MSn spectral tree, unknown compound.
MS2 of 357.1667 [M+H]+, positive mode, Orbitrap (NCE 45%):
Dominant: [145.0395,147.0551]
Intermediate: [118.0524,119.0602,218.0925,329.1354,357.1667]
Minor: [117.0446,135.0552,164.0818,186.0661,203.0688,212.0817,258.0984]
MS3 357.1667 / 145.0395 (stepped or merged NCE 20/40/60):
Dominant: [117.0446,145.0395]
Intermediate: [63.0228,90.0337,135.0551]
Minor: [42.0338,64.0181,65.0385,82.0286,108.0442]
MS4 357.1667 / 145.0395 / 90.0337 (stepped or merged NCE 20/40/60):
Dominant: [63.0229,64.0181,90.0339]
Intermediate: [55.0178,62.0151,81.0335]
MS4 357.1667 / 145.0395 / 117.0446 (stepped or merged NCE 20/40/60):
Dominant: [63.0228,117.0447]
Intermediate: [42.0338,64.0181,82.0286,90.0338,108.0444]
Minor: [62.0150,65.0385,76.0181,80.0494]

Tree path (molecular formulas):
C17H21N6O3+, minus C9H16N4O2 gives C8H5N2O+, minus C2HNO gives C6H4N+
C17H21N6O3+, minus C9H16N4O2 gives C8H5N2O+, minus CO gives C7H5N2+
formula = C17H20N6O3
smiles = CCn1c(C2CC(OC)CN2C(=O)c2ccc3nccn3c2)n[nH]c1=O
